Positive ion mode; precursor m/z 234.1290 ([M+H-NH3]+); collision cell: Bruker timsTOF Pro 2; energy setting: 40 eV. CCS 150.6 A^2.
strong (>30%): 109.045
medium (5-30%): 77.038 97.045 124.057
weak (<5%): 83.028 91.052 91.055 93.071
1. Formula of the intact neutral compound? C14H19FN2O
2. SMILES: NC(=O)C1CCCCC1NCc1ccccc1F
